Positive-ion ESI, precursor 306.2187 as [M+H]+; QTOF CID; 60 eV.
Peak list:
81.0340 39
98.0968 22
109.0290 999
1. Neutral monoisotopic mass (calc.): 305.2103
2. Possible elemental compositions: C14H28FN3O3 (-0.2 ppm), C15H32NO3P (-1.8 ppm), C17H27N3O2 (+3.6 ppm), C12H28ClN7 (+6.4 ppm), C14H31N3O2S (-7.5 ppm); 10 CHNOPSFCl formulas within 10 ppm
3. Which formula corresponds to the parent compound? C17H27N3O2
4. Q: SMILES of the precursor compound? Cc1ccoc1C(=O)N1CCC(CN2CCN(C)CC2)CC1
